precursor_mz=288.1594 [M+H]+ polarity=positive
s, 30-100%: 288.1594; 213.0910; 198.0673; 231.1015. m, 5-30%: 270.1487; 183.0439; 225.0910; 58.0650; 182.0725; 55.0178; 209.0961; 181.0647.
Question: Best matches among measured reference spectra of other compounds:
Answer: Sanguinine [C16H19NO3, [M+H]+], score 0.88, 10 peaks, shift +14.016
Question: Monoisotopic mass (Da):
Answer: 287.1521
Question: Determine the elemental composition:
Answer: C17H21NO3
Question: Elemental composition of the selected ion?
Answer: C17H22NO3+
Question: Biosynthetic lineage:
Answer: Alkaloids; Tyrosine alkaloids; Amarylidaceae alkaloids
Question: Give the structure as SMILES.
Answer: COc1ccc2c3c1OC1CC(O)C=CC31CCN(C)C2
Question: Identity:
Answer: galanthamine
Question: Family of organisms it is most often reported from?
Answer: Amaryllidaceae
Question: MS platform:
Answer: Orbitrap ID-X, MSn scans merged into one pseudo-MS2
Question: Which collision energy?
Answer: merged NCE 20/30/40/60
